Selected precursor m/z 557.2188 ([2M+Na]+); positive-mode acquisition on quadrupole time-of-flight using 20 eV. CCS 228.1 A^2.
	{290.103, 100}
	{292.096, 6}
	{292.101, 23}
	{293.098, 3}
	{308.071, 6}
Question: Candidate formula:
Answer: C13H18ClN3O
Question: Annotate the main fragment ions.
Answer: 290.103 C13H18ClN3NaO+
Question: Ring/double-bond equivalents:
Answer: 6
